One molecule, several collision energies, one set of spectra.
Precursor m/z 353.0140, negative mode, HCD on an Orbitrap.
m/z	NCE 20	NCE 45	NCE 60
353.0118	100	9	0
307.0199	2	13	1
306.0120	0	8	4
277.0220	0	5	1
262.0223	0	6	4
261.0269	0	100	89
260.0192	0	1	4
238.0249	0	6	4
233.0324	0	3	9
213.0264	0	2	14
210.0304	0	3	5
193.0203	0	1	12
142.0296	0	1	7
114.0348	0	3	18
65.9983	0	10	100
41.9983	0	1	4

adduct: [M-H]-
formula: C13H5F3N4O5
smiles: N#Cc1c(C(F)(F)F)c([N+](=O)[O-])c(-c2cccc([N+](=O)[O-])c2)[nH]c1=O
name: SynuClean-D
